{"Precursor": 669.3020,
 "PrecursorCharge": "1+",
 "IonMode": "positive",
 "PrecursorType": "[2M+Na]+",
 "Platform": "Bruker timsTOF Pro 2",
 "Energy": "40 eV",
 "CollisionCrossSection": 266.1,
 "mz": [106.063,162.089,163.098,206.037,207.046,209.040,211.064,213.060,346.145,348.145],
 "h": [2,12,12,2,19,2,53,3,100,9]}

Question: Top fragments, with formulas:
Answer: 346.145 C17H25NNaO3S+, 207.046 C9H12NaO2S+, 162.089 C8H13NNaO+
Question: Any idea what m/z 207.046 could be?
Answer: C9H12NaO2S+
Question: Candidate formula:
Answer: C17H25NO3S
Question: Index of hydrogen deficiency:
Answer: 6
Question: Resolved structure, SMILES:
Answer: COc1ccc(C)cc1CS(=O)C(C)C(=O)NC1CCCC1
